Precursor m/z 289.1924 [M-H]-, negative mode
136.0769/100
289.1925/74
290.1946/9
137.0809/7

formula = C17H26N2O2
groups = amide; phenol; secondary amine; benzene ring; piperidine
smiles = CCc1ccc(O)c(NC(=O)CC(C)C2CCCNC2)c1
name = N-(5-ethyl-2-hydroxyphenyl)-3-(piperidin-3-yl)butanamide
instrument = Bruker timsTOF Pro 2
collision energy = 20 eV
ccs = 177.2
